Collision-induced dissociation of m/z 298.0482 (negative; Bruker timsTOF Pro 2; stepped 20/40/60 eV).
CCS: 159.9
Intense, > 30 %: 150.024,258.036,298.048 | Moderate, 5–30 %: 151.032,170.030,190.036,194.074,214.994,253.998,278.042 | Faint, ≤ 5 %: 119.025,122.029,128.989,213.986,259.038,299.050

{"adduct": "[M-H]-", "formula": "C9H12F3N3O3S", "groups": "amide, sulfonamide, trifluoromethyl", "smiles": "CN(C)S(=O)(=O)c1c[nH]c(C(=O)NCC(F)(F)F)c1"}
